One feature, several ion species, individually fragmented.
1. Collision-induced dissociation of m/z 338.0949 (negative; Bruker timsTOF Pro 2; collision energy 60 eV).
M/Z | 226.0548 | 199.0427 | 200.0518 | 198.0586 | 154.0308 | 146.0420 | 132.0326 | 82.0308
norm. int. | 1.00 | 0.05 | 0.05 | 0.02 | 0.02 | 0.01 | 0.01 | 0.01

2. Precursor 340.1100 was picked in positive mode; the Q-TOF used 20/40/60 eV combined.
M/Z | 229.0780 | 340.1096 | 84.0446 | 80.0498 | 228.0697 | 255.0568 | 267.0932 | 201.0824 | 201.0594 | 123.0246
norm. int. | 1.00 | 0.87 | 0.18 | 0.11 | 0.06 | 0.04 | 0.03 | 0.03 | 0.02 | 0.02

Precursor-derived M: 339.1022 from 338.0949 as [M-H]-, 339.1027 from 340.1100 as [M+H]+.
Question: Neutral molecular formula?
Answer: C18H14FN3O3
Question: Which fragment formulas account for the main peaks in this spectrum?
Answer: from the [M-H]- precursor, 226.0548 C13H7FN2O-
Question: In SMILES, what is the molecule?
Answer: O=C1CCC(C(=O)Nc2ccc3nc(-c4ccc(F)cc4)oc3c2)N1
